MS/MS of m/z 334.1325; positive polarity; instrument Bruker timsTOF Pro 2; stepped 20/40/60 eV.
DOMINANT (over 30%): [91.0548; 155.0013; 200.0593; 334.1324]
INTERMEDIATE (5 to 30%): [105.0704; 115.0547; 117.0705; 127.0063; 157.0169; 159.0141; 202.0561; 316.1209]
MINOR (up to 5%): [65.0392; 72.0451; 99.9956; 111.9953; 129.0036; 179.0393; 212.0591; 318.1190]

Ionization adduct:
[M+H]+
Which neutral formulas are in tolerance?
C17H20ClN3O2 (+2.5 ppm), C9H24ClN5O4S (+4.4 ppm), C14H21ClF5N (-9.1 ppm), C12H22F3NO4S (+9.2 ppm), C15H19ClF3N3 (+9.8 ppm); 59 CHNOPSFCl formulas within 10 ppm
Give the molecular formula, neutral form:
C17H20ClN3O2
Neutral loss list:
H2O (water) to 316.1209
Signature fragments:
91.0548 = benzyl/tropylium
What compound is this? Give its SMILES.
CN(C)C(=O)c1cnc(NC(CO)Cc2ccccc2)c(Cl)c1
Exam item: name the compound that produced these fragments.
5-chloro-6-[(1-hydroxy-3-phenylpropan-2-yl)amino]-N,N-dimethylpyridine-3-carboxamide
